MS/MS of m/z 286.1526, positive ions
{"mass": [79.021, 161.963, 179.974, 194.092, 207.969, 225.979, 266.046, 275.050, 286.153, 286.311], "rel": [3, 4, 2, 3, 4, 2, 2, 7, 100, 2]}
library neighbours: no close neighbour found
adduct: [M+Na]+
neutral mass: 263.1634
candidate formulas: C14H21N3O2 (0.0 ppm), C7H21N9S (-2.6 ppm), C9H22ClN7 (+3.3 ppm), C11H22FN3O3 (-4.3 ppm)
formula: C14H21N3O2
fragments: 194.092 C9H12N3O2+
smiles: O=C(Nc1nnc(CC2CCCC2)o1)C1CCCC1
instrument: Orbitrap ID-X
collision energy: 20% (normalized)
